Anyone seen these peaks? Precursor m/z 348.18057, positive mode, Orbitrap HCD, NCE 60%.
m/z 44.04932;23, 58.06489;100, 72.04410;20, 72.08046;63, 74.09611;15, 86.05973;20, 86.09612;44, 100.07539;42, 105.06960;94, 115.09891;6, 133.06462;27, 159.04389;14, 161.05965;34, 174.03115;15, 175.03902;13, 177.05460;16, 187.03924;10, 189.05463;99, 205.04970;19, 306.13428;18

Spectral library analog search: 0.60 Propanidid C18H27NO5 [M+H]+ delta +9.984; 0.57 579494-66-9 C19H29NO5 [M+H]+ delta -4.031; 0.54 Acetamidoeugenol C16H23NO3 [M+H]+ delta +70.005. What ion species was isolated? [M+H]+. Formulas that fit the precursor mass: C19H25NO5 (+0.1 ppm), C17H27F2NO2S (+0.7 ppm), C20H29NS2 (-2.4 ppm), C12H22F5N5O (-3.3 ppm), C9H27Cl2N9O (+5.0 ppm); 21 CHNOPSFCl formulas within 5 ppm. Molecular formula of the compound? C19H25NO5. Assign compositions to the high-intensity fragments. 189.05463 C11H9O3+; 105.06960 C8H9+; 58.06489 C3H8N+. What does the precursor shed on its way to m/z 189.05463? C8H17NO2. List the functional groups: ester; amide; benzene ring; furan. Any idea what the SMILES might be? CCN(CC)C(=O)COc1ccc2oc(C)c(C(=O)OC(C)C)c2c1.
